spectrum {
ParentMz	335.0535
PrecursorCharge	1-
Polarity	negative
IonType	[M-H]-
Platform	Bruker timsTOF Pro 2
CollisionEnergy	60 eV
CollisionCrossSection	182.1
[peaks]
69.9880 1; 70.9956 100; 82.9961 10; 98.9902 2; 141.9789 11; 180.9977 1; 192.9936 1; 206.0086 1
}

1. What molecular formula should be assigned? C15H16N2O3S2
2. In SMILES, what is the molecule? c1(-c2cccs2)nc(C)c(C(=O)N2CCCCC2C(=O)O)s1
3. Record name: 1-[4-methyl-2-(thiophen-2-yl)-1,3-thiazole-5-carbonyl]piperidine-2-carboxylic acid
